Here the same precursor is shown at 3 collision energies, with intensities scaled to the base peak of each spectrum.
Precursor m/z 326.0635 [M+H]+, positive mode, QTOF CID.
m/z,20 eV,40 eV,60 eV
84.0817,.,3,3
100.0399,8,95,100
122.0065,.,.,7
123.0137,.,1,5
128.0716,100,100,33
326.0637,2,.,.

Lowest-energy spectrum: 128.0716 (C6H10NO2+) on top. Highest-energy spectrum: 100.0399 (C4H6NO2+) on top.
Fragments	128.0716 C6H10NO2+; 100.0399 C4H6NO2+
Formula	C13H15N3O3S2
Smiles	Cc1ccsc1-c1nnc(SCCCN2CCOC2=O)o1
